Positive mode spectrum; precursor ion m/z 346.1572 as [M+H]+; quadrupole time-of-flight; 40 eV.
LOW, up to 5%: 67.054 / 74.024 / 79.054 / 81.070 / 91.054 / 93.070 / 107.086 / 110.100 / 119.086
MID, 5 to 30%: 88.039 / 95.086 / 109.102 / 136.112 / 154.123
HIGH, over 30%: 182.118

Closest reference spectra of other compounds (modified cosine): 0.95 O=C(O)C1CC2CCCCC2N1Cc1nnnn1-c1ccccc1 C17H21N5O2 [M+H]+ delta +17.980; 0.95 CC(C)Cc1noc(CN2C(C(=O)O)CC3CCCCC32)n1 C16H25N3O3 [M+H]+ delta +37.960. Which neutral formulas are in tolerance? C18H20FN3O3 (+3.1 ppm), C26H19N (-5.3 ppm), C14H29Cl2NO4 (+7.4 ppm); 58 CHNOPSFCl formulas within 10 ppm. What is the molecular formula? C18H20FN3O3. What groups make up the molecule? carboxylic acid; tertiary amine; benzene ring; pyrrolidine; aryl fluoride. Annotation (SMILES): O=C(O)C1CC2CCCCC2N1Cc1nc(-c2ccc(F)cc2)no1.
